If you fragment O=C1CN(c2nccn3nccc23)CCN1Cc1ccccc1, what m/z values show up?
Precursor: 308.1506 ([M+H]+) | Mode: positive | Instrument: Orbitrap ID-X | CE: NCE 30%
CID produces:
mz,intensity,formula
91.054,899,C7H7+
105.070,26,C8H9+
134.096,999,C9H12N+
161.082,55,C8H9N4+
175.061,51,C8H7N4O+
175.098,36,C9H11N4+
280.156,29,C16H18N5+
308.150,132,C17H18N5O+
